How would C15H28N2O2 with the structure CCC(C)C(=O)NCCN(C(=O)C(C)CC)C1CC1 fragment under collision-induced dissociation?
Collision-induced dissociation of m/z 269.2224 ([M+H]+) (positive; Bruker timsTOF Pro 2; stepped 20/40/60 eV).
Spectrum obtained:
84.081 (15), 128.108 (100), 167.155 (14), 168.139 (26), 185.165 (50), 269.223 (5)
